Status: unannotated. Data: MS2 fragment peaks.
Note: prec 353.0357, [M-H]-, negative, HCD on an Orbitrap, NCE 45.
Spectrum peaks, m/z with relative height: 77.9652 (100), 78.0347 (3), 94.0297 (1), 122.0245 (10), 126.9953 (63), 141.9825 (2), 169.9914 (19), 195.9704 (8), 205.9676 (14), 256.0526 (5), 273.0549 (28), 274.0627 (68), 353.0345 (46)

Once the [M-H]- adduct is accounted for, M = 353.0357 + 1.0073 = 354.0430 Da.
5 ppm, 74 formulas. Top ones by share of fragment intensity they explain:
C9H16ClN6O3PS -0.3 ppm, 100%
C10H16Cl2N6O2S -0.8 ppm, 99%
C15H15ClN2O4S -3.2 ppm, 100%
Fragment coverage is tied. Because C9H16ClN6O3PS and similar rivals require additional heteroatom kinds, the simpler C15H15ClN2O4S is chosen (-3.2 ppm; RDBE 9).
Candidate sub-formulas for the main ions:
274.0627 C15H13ClNO2-, loss of HNO2S
273.0549 C15H12ClNO2-, loss of H2NO2S
169.9914 C6H4NO3S-, loss of C9H10ClNO
126.9953 C6H4ClO-, loss of C9H10N2O3S
77.9652 NO2S-, loss of C15H14ClNO2
Conclusion: Xipamide, C15H15ClN2O4S, Cc1cccc(C)c1NC(=O)c1cc(S(N)(=O)=O)c(Cl)cc1O.
